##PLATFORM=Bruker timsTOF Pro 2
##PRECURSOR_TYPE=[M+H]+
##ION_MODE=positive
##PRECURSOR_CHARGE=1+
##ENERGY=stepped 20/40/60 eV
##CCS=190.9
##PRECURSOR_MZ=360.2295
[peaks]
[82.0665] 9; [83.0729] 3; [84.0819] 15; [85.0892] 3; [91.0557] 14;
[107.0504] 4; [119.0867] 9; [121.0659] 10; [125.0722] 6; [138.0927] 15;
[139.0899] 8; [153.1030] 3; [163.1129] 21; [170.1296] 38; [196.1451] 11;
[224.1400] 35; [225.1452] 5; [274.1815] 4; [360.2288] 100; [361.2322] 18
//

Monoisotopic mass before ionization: 359.2209
Formula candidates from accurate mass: C12H31ClFN7O2 (+2.9 ppm), C20H29N3O3 (+3.7 ppm), C15H30ClN7O (+6.1 ppm); 27 CHNOPSFCl formulas within 10 ppm
Determine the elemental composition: C20H29N3O3
Fragment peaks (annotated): 224.1400 C11H18N3O2+, 196.1451 C10H18N3O+, 170.1296 C8H16N3O+, 163.1129 C11H15O+, 138.0927 C8H12NO+, 121.0659 C8H9O+, 91.0557 C7H7+, 84.0819 C5H10N+
Which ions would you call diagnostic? 91.0557 = benzyl/tropylium; 84.0819 = tetrahydropyridinium (piperidine type)
double_bond_equivalents: 8
Structure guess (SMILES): O=C(C(C)Oc1cccc(C(C)C)c1)N1CCC(N2CCNC2=O)CC1
